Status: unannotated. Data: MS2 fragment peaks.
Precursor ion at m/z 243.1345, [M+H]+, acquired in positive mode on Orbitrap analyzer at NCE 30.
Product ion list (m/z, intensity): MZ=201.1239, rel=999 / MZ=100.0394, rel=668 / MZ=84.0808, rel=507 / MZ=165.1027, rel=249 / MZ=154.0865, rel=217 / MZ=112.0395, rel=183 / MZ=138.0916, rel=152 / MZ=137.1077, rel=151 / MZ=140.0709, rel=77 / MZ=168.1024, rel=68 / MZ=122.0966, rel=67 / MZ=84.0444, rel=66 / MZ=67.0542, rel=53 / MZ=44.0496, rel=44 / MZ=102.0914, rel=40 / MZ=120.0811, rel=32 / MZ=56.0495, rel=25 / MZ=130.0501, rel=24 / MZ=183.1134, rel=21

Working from [M+H]+: M = 243.1345 - 1.0073 = 242.1272 Da.
5 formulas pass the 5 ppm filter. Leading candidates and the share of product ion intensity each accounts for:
C11H18N2O4 +2.3 ppm, 100%
C12H14N6 -3.2 ppm, 24%
C9H20F2N2OS +3.2 ppm, 45%
Flag: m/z 100.0394 has no C9H20F2N2OS-derived formula; C11H18N2O4 gives C4H6NO2+.
Most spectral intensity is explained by C11H18N2O4; it sits at +2.3 ppm with RDBE 4.
Fragment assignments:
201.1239 C9H17N2O3+, loss of ketene (C2H2O)
165.1027 C9H13N2O+, loss of C2H6O3
154.0865 C8H12NO2+, loss of C3H7NO2
138.0916 C8H12NO+, loss of C3H7NO3
112.0395 C5H6NO2+, loss of C6H13NO2
100.0394 C4H6NO2+, loss of C7H13NO2
84.0808 C5H10N+, loss of C6H9NO4
Identification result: UNII-73HDP58ZFK (C11H18N2O4) with SMILES C1(=O)CCC(=O)N1CCCCCN(O)C(C)=O.
